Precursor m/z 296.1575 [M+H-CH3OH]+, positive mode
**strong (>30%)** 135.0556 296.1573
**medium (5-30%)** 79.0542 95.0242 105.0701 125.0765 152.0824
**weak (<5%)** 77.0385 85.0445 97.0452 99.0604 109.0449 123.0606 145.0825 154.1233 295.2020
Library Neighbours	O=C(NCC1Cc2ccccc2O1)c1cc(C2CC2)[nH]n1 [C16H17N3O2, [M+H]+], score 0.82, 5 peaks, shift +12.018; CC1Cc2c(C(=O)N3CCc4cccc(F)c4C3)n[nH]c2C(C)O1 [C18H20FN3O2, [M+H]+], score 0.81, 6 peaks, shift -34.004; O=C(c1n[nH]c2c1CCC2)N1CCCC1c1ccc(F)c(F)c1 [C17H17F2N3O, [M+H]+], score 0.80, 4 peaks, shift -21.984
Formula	C16H23F2N3O2
Smiles	COC1(CNC(=O)c2cnn(C3CC3)c2)CCC(C(F)F)CC1
Instrument	Bruker timsTOF Pro 2
Collision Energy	20/40/60 eV combined
Ccs	171.7
